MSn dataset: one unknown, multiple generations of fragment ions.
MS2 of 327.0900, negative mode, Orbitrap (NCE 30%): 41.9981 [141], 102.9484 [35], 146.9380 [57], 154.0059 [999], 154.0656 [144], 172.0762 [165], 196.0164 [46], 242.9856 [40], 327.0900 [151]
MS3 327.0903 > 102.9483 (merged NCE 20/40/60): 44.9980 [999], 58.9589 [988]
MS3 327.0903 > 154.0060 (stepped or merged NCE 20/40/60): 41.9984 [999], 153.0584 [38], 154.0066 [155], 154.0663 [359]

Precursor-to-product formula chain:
C18H16ClN2O2- -(C11H11NO)-> C7H5ClNO-
{"adduct": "[M-H]-", "formula": "C18H17ClN2O2", "smiles": "O=C(NC(CO)Cc1c[nH]c2ccccc12)c1ccc(Cl)cc1"}
